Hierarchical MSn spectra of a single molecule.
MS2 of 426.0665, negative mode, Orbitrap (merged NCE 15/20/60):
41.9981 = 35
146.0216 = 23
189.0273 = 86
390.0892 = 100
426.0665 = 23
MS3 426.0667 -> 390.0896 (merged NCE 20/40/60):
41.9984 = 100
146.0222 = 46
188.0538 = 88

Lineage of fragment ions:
C19H16ClF3N3OS- -(ClH)-> C19H15F3N3OS-
Fragmented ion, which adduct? [M+Cl]-. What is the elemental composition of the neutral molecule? C19H16F3N3OS. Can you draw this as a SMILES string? Cc1sc(CCNC(=O)c2ccc(C(F)(F)F)nc2)nc1-c1ccccc1.
